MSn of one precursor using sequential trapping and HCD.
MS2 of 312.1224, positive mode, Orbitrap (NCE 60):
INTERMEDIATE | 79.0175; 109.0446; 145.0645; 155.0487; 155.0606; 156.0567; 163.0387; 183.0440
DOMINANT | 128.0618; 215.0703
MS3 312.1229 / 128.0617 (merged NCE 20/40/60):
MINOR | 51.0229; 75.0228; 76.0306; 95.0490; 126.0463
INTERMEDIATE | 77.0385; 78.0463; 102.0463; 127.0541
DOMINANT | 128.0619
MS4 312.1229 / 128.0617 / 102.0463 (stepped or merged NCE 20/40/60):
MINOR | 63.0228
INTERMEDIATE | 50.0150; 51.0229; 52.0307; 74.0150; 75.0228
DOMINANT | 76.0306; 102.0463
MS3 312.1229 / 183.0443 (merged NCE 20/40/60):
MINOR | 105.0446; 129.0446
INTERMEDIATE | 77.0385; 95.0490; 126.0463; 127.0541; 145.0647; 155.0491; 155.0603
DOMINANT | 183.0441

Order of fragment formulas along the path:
C18H18NO4+, minus C8H10NO4 gives C10H8+, minus C2H2 gives C8H6+
C18H18NO4+, minus C6H11NO2 gives C12H7O2+
adduct	[M+H]+
formula	C18H17NO4
smiles	COC(=O)c1ccc(-c2ccc(CNCc3ccco3)o2)cc1
